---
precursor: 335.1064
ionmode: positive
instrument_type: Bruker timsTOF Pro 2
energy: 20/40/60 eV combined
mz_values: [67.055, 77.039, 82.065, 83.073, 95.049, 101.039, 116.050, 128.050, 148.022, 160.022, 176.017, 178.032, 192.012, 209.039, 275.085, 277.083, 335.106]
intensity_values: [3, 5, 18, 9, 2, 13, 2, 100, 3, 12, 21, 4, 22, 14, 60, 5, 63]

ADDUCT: [M+H]+
FORMULA: C16H18N2O4S
PRECURSOR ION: C16H19N2O4S+
FRAGMENTS: 275.085 C14H15N2O2S+, 192.012 C9H6NO2S+, 176.017 C9H6NOS+, 128.050 C9H6N+, 82.065 C5H8N+
DIAGNOSTIC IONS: 77.039 = phenyl
RDBE: 9
SMILES: COC(=O)C1(NS(=O)(=O)c2cccc3cccnc23)CCCC1
NAME: methyl 1-(quinoline-8-sulfonamido)cyclopentane-1-carboxylate
